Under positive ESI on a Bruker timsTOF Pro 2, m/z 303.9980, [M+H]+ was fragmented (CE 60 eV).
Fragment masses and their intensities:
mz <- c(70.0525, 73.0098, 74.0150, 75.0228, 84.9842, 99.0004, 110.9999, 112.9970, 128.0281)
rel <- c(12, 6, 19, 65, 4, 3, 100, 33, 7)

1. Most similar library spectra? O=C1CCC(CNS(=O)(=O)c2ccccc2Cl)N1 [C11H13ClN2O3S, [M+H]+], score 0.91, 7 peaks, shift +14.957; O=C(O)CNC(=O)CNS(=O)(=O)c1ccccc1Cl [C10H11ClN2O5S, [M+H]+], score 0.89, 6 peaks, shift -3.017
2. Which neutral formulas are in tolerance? C12H5ClF3NO3 (-0.9 ppm), C10H10ClN3O2S2 (+1.4 ppm), C9H7Cl2N5O3 (-6.2 ppm); 57 CHNOPSFCl formulas within 10 ppm
3. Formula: C10H10ClN3O2S2
4. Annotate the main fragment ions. 128.0281 C4H6N3S+; 110.9999 C6H4Cl+; 75.0228 C6H3+; 74.0150 C6H2+
5. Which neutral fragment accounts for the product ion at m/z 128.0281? C6H5ClO2S
6. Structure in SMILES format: CCc1nnc(NS(=O)(=O)c2ccccc2Cl)s1
